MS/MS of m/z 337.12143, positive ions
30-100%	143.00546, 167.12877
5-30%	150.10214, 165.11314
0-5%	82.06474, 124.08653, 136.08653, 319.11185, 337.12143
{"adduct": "[M+H]+", "formula": "C16H18ClFN4O", "groups": "amide, benzene ring, piperidine, aryl fluoride, aryl chloride", "smiles": "Cc1nc(C2CCN(C(=O)Cc3c(F)cccc3Cl)CC2)n[nH]1", "name": "2-(2-CHLORO-6-FLUOROPHENYL)-1-[4-(5-METHYL-4H-1,2,4-TRIAZOL-3-YL)PIPERIDIN-1-YL]ETHAN-1-ONE", "instrument": "Orbitrap ID-X", "collision_energy": "NCE 45%"}
